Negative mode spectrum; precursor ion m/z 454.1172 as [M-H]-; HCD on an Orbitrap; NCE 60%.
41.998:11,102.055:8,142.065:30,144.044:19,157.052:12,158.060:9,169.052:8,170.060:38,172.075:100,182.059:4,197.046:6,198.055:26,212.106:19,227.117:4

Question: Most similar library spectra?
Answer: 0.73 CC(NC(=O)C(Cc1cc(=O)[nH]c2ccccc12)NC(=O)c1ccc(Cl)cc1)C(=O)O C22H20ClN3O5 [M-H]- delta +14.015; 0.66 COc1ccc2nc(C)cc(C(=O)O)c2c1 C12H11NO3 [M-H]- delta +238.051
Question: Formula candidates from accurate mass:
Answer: C20H24F2N3O3PS (+0.2 ppm), C23H22ClN3O5 (-0.7 ppm), C18H25ClF3N3O3S (-2.7 ppm), C15H19F5N7O2P (-2.9 ppm), C15H27FN5O4PS2 (+4.1 ppm); 141 CHNOPSFCl formulas within 5 ppm
Question: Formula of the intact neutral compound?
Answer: C23H22ClN3O5
Question: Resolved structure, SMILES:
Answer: CCC(NC(=O)C(Cc1cc(=O)[nH]c2ccccc12)NC(=O)c1ccc(Cl)cc1)C(=O)O
